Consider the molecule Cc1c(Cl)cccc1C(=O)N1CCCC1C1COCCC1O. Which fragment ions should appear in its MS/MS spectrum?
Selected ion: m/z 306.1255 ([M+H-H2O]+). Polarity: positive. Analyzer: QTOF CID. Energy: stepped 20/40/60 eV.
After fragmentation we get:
153.011 (999), 306.127 (667), 125.016 (583), 89.039 (74), 222.071 (74), 98.999 (55), 91.054 (25)
CCS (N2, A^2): 167.3
